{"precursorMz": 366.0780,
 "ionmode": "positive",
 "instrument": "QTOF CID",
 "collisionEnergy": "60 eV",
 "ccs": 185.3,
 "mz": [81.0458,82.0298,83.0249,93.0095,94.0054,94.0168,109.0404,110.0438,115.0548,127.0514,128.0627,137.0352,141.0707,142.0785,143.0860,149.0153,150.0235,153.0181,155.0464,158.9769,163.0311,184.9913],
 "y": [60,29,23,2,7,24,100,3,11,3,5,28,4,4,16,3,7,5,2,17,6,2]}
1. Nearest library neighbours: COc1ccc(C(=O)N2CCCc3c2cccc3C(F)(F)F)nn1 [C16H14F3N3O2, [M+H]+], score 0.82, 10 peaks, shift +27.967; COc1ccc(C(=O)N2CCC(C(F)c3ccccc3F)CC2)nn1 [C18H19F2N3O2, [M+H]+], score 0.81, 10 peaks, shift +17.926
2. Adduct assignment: [M+H]+
3. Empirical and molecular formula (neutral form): C17H17Cl2N3O2
4. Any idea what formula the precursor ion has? C17H18Cl2N3O2+
5. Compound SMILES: COc1ccc(C(=O)N2CCC(c3c(Cl)cccc3Cl)CC2)nn1
